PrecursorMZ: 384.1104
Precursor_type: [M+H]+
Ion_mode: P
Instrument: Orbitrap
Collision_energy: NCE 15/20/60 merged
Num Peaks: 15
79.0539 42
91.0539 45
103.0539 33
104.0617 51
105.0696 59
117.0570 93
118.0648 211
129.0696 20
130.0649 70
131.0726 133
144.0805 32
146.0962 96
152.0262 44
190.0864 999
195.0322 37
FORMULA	C20H18ClN3O3
NAME	5-chloro-N-{1-[3-(2-oxo-1,3-oxazolidin-3-yl)phenyl]ethyl}-1H-indole-2-carboxamide
SMILES	CC(NC(=O)c1cc2cc(Cl)ccc2[nH]1)c1cccc(N2CCOC2=O)c1
